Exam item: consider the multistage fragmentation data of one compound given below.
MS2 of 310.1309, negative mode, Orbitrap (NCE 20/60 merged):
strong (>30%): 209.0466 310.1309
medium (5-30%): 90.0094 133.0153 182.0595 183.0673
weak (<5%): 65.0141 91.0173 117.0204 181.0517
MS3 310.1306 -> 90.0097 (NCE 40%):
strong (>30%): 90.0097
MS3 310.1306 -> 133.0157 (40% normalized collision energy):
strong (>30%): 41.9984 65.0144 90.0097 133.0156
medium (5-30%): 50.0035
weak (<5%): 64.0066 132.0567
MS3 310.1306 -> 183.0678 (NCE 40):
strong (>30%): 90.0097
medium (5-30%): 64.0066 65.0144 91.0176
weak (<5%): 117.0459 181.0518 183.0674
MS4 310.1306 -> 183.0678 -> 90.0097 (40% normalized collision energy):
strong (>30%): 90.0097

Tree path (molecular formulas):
C16H16N5O2- -(C12H16N2O2)-> C4N3-
C16H16N5O2- -(C11H15NO)-> C5HN4O-
C16H16N5O2- -(C6H9NO2)-> C10H7N4- -(C6H7N)-> C4N3-
adduct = [M-H]-
formula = C16H17N5O2
smiles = C(=O)(CN1CCOCC1)Nc1c(C#N)cnn1-c1ccccc1
